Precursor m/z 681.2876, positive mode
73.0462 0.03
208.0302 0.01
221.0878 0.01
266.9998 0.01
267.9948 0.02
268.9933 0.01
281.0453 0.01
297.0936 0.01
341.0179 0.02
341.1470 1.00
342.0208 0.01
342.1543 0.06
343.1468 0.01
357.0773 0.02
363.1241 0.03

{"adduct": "[2M+H]+", "neutral_mass": "340.1399", "formula": "C17H19F3N2O2", "precursor_ion": "C34H39F6N4O4+", "fragments": "341.1470 C17H20F3N2O2+", "groups": "amide; benzene ring; piperidine; pyrrolidine; trifluoromethyl", "smiles": "NC(=O)c1cccc(C(=O)N2C3CCC2CC(CC(F)(F)F)C3)c1", "instrument": "Bruker timsTOF Pro 2", "collision_energy": "40 eV", "ccs": "242.8"}
